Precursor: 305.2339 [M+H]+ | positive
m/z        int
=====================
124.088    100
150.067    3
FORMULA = C17H28N4O
FRAGMENTS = 124.088 C6H10N3+
SMILES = CC(C)CC1(CNC(=O)N(C)Cc2cnccn2)CCCC1
INSTRUMENT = Bruker timsTOF Pro 2
COLLISION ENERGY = 20 eV
CCS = 177.7
